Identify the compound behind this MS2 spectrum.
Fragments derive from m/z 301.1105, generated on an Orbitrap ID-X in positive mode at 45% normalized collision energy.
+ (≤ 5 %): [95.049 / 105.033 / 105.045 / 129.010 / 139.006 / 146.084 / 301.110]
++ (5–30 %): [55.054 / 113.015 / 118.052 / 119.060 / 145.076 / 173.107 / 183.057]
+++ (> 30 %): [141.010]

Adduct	[M+H]+
Formula	C17H17ClN2O
Smiles	Clc1ccc(OCCCCn2cnc3ccccc32)cc1
